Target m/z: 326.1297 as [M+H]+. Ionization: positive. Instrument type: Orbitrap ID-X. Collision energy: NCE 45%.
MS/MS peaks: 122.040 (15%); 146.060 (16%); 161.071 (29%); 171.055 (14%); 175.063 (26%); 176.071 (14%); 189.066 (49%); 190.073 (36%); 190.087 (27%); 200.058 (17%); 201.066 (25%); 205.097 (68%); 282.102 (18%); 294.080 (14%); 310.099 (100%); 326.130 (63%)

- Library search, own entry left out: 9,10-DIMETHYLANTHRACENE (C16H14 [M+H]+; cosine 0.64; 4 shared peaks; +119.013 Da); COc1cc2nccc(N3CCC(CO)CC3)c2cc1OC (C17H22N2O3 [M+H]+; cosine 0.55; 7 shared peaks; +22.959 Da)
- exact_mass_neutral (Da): 325.1227
- Formulas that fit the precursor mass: C18H16FN3O2 (-0.7 ppm), C12H24ClN3O3S (-0.8 ppm), C10H20FN5O4S (+1.3 ppm), C10H18ClF2N7O (-1.6 ppm), C13H17ClFN7 (+1.9 ppm); 24 CHNOPSFCl formulas within 5 ppm
- MolecularFormula: C18H16FN3O2
- Composition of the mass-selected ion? C18H17FN3O2+
- Main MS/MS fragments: 310.099 C17H13FN3O2+; 294.080 C17H11FN2O2+; 201.066 C11H9N2O2+; 200.058 C11H8N2O2+; 171.055 C10H7N2O+
- Compute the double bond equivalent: 12
- Contained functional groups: methoxy, aniline nitrogen, benzene ring, pyrazole, aryl fluoride
- Please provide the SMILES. COc1cc2c(cc1OC)-c1[nH]nc(Nc3cccc(F)c3)c1C2
